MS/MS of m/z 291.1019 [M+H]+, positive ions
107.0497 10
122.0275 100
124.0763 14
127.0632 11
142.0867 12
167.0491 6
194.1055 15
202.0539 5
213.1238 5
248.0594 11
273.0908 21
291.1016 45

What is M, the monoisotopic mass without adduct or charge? 290.0936. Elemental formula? C11H18N2O5S. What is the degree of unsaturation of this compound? 4. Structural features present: carboxylic acid, amide, sulfonamide, pyrrolidine. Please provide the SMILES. CN(CC(=O)N1C2CCC1C(C(=O)O)C2)S(C)(=O)=O. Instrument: Bruker timsTOF Pro 2. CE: 20/40/60 eV combined. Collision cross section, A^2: 160.0.
